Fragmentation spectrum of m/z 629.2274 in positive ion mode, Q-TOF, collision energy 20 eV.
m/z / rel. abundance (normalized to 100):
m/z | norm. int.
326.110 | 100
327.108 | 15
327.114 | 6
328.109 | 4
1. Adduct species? [2M+Na]+
2. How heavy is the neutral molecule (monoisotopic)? 303.1195
3. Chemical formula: C13H16F3N3O2
